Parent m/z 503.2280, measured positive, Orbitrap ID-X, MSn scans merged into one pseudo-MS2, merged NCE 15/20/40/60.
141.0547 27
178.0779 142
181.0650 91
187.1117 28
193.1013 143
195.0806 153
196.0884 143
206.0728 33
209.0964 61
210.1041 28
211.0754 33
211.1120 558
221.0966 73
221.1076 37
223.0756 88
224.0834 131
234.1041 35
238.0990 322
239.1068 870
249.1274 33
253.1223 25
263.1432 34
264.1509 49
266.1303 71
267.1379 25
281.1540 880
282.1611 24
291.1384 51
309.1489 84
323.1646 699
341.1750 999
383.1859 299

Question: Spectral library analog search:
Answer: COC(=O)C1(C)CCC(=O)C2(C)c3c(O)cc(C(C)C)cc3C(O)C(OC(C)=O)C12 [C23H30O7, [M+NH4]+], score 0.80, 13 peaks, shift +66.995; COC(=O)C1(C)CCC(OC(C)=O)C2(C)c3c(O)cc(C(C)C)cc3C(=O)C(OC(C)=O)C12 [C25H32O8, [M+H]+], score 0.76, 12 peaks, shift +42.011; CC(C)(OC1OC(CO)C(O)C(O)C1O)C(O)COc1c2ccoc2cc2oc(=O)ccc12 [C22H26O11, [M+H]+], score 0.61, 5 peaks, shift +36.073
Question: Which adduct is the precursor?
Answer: [M+H-H2O]+
Question: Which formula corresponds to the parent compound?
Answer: C27H36O10
Question: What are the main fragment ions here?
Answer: 341.1750 C21H25O4+; 323.1646 C21H23O3+; 239.1068 C16H15O2+
Question: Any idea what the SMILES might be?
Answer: COC(=O)C1(C)C(OC(C)=O)CC(OC(C)=O)C2(C)c3c(O)cc(C(C)C)cc3C(O)C(OC(C)=O)C12
